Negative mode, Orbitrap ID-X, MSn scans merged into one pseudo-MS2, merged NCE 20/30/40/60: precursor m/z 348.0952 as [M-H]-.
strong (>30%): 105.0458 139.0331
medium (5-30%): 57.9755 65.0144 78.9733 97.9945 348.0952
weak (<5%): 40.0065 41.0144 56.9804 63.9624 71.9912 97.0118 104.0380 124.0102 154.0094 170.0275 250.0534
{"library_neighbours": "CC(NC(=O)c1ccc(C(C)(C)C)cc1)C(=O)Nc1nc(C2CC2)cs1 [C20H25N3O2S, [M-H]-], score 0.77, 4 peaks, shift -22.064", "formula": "C15H19N5OS2", "smiles": "O=C(Nc1nc(C2CC2)cs1)NC1CCN(c2nccs2)CC1"}
